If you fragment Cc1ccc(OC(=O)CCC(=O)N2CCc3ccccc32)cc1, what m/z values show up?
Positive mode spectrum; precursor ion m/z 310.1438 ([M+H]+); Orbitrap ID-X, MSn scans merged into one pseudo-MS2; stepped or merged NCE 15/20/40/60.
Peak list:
[55.0178] 12 "C3H3O+"
[91.0542] 6 "C7H7+"
[118.0651] 12 "C8H8N+"
[120.0807] 13 "C8H10N+"
[128.0494] 30 "C9H6N+"
[132.0808] 6 "C9H10N+"
[146.0600] 48 "C9H8NO+"
[146.0963] 5 "C10H12N+"
[156.0807] 4 "C11H10N+"
[174.0914] 20 "C11H12NO+"
[191.0705] 7 "C11H11O3+"
[202.0864] 100 "C12H12NO2+"
